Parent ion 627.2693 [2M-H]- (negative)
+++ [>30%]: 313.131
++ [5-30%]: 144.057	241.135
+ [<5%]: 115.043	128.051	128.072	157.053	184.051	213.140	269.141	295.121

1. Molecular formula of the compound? C16H18N4O3
2. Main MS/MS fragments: 313.131 C16H17N4O3-, 144.057 C8H6N3-, 128.072 C6H10NO2-
3. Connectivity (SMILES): O=C(O)C1CCCCN1C(=O)Cn1cc(-c2ccccc2)nn1
4. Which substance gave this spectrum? 1-[2-(4-phenyl-1H-1,2,3-triazol-1-yl)acetyl]piperidine-2-carboxylic acid
5. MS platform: Bruker timsTOF Pro 2
6. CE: 20/40/60 eV combined
7. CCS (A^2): 245.1
